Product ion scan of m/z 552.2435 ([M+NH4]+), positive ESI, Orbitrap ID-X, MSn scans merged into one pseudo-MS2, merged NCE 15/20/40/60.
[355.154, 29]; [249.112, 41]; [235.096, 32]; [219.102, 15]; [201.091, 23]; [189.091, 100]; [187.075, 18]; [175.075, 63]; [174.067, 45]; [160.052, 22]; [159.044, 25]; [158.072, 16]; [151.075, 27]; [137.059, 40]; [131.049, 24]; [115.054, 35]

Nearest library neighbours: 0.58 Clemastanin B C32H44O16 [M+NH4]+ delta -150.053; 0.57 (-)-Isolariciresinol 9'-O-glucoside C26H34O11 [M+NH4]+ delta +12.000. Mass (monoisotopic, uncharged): 534.2101. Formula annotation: C27H34O11. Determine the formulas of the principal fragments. 249.112 C14H17O4+, 189.091 C12H13O2+, 175.075 C11H11O2+, 174.067 C11H10O2+, 137.059 C8H9O2+. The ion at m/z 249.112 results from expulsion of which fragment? C13H21NO7. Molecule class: Lignan glycosides. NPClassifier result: Shikimates and Phenylpropanoids / Lignans. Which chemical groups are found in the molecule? alcohol, methoxy, glycoside, benzene ring. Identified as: Phillyrin. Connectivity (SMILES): COc1ccc(C2OCC3C(c4ccc(OC5OC(CO)C(O)C(O)C5O)c(OC)c4)OCC23)cc1OC. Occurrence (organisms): Forsythia suspensa, Phillyrea latifolia, Forsythia koreana and 8 more.
